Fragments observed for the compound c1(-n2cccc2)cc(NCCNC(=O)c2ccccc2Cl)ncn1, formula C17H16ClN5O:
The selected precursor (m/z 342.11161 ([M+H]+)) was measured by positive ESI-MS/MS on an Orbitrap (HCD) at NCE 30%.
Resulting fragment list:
strong (>30%): 138.99429 [C7H4ClO+] 161.08209 [C8H9N4+] 182.03668 [C9H9ClNO+] 187.09796 [C10H11N4+] 342.11203 [C17H17ClN5O+]
medium (5-30%): 215.09444 288.12524 [C17H14N5+] 324.10199 [C17H15ClN5+]
